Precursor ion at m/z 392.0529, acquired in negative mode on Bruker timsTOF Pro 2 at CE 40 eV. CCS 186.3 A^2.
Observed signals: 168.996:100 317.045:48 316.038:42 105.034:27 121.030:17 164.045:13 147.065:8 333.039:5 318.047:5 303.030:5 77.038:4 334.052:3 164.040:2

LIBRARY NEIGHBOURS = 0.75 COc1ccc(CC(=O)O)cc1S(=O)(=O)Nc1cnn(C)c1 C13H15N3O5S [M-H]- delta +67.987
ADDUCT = [M-H]-
NEUTRAL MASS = 393.0606
CANDIDATE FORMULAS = C13H25Cl2NO4S2 (-0.1 ppm), C14H14F3N3O5S (-1.1 ppm), C9H13Cl2F4N9 (-1.4 ppm), C14H23Cl2F2NOS2 (+9.1 ppm); 186 CHNOPSFCl formulas within 10 ppm
FORMULA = C14H14F3N3O5S
PRECURSOR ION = C14H13F3N3O5S-
FRAGMENTS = 164.045 C5H5F3N3-, 105.034 C7H5O-, 77.038 C6H5-
SMILES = COc1ccc(CC(=O)O)cc1S(=O)(=O)Nc1cn(C)nc1C(F)(F)F
